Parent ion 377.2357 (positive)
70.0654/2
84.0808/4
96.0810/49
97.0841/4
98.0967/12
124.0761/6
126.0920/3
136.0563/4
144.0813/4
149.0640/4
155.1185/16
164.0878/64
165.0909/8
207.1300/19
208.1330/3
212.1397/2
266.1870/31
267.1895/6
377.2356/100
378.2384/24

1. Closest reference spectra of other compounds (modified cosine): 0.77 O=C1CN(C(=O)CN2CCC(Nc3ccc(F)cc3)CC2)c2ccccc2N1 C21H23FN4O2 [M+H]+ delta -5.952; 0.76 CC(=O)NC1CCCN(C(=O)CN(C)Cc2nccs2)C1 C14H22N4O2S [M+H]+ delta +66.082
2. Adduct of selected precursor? [M+H]+
3. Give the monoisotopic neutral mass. 376.2275
4. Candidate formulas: C20H29FN4O2 (+2.6 ppm), C19H33FO6 (+6.1 ppm), C18H37N2O2PS (-7.7 ppm), C16H25FN10 (+9.7 ppm), C16H32N4O6 (-10.0 ppm); 38 CHNOPSFCl formulas within 10 ppm
5. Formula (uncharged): C20H29FN4O2
6. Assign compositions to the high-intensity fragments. 266.1870 C14H24N3O2+, 207.1300 C12H16FN2+, 164.0878 C10H11FN+, 155.1185 C8H15N2O+, 124.0761 C7H10NO+, 98.0967 C6H12N+, 96.0810 C6H10N+, 84.0808 C5H10N+
7. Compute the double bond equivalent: 8
8. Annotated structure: CC(=O)NC1CCCN(C(=O)CN2CCC(Nc3ccccc3F)CC2)C1
9. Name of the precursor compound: N-[1-(2-{4-[(2-fluorophenyl)amino]piperidin-1-yl}acetyl)piperidin-3-yl]acetamide
10. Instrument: Bruker timsTOF Pro 2
11. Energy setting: 20/40/60 eV combined
12. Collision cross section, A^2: 196.5
